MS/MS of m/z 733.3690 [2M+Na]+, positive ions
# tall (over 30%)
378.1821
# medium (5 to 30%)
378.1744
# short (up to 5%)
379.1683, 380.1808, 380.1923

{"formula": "C20H25N3O3", "precursor_ion": "C40H50N6NaO6+", "instrument": "Bruker timsTOF Pro 2", "collision_energy": "60 eV", "ccs": "286.3"}
